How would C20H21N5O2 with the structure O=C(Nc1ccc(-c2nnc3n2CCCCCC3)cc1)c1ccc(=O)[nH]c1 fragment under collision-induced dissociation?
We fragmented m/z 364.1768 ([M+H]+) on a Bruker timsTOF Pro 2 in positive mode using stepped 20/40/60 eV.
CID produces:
122.0241 173
174.0907 114
240.0774 70
243.1608 87
295.1061 71
308.1146 56
364.1772 999
Collision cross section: 197.1
